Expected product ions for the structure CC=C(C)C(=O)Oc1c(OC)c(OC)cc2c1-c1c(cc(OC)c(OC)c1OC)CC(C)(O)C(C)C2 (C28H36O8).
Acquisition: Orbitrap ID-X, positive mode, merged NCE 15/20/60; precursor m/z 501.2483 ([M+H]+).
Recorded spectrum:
**High** 401.196 [C23H29O6+]	483.237 [C28H35O7+]
**Mid** 55.054 [C4H7+]	83.049 [C5H7O+]	369.169 [C22H25O5+]	337.144 [C21H21O4+]	370.177 [C22H26O5+]	323.128 [C20H19O4+]	427.175 [C24H27O7+]	317.102 [C17H17O6+]	451.211 [C27H31O6+]	295.133 [C19H19O3+]	345.133 [C19H21O6+]	359.149 [C20H23O6+]
**Low** 341.175 [C21H25O4+]	355.154 [C21H23O5+]
